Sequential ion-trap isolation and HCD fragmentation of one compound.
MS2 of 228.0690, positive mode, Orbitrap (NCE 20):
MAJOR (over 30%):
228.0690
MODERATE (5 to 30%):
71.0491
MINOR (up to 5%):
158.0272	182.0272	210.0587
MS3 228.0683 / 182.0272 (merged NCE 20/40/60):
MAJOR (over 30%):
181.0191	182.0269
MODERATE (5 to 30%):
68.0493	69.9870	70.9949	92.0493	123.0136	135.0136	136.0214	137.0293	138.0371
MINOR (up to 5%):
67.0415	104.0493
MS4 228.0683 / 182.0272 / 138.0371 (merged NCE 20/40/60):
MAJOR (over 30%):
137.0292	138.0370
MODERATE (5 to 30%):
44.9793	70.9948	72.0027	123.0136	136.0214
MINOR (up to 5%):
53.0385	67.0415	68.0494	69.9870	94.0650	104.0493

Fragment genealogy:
C10H14NO3S+, minus C2H6O gives C8H8NO2S+, minus CO2 gives C7H8NS+
{"adduct": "[M+H]+", "formula": "C10H13NO3S", "smiles": "Cc1nc(C2CCCOC2)sc1C(=O)O"}
